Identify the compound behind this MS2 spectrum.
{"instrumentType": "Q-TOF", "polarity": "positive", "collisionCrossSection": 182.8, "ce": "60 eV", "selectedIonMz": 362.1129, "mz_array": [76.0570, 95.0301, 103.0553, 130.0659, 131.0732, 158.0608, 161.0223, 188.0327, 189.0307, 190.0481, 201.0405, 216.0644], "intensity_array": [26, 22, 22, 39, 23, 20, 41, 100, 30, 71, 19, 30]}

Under [M+H]+, neutral M equals 362.1129 - 1.0073 = 361.1056 Da.
101 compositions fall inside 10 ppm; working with C15H15F4N3O3 (+1.9 ppm; RDBE 8).
My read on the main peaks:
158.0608 C7H9FNO2+, loss of C8H7F3N2O
131.0732 C9H9N+, loss of C6H7F4N2O3
130.0659 C6H9FNO+, loss of C9H7F3N2O2
76.0570 C3H7FN+, loss of C12H9F3N2O3
Product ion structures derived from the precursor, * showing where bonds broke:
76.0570 *N1CC(F)C1
Hence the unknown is O=C(NC1CCN(c2cccc(OC(F)(F)F)c2)C1=O)N1CC(F)C1, corresponding to C15H15F4N3O3.
